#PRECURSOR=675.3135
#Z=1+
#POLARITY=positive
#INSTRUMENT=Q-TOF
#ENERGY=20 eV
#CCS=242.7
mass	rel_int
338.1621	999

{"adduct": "[2M+H]+", "formula": "C18H19N5O2", "precursor_ion": "C36H39N10O4+", "fragments": "338.1621 C18H20N5O2+", "rdbe": "12"}
